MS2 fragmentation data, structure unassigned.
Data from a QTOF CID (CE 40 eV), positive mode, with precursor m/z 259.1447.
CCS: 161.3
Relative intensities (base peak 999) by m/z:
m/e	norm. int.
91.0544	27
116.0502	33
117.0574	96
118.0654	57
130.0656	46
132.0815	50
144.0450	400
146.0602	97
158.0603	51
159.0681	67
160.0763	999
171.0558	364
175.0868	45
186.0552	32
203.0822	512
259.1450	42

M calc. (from [M+H]+): 259.1447 - 1.0073 = 258.1374 Da
13 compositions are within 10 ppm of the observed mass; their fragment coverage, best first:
C15H18N2O2 +2.3 ppm, 100%
C6H20FN6O2P +1.9 ppm, 94%
C10H19ClN6 +5.6 ppm, 87%
C8H15FN8O +8.3 ppm, 80%
C7H20ClFN6O +1.2 ppm, 46%
C15H18N2O2 accounts for the largest share of fragment intensity and is selected (+2.3 ppm, RDBE 8).
Key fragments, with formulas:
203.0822 C11H11N2O2+, loss of C4H8
171.0558 C10H7N2O+, loss of C5H12O
160.0763 C10H10NO+, loss of C5H9NO
146.0602 C9H8NO+, loss of C6H11NO
144.0450 C9H6NO+, loss of C6H13NO
Result: N-(butan-2-yl)-1-methyl-4-oxo-1,4-dihydroquinoline-2-carboxamide | C15H18N2O2 | CCC(C)NC(=O)c1cc(=O)c2ccccc2n1C
